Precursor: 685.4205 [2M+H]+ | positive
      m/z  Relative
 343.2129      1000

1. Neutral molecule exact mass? 342.2056
2. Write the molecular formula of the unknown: C19H26N4O2
3. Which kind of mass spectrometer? Bruker timsTOF Pro 2
4. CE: 20 eV
5. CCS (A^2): 266.0
